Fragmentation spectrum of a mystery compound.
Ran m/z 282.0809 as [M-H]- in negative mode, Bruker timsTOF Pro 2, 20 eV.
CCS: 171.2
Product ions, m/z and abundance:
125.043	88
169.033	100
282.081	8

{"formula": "C13H17NO4S", "name": "4-(5-ethyl-4-methylthiophene-2-carbonyl)morpholine-3-carboxylic acid", "smiles": "CCc1sc(C(=O)N2CCOCC2C(=O)O)cc1C"}
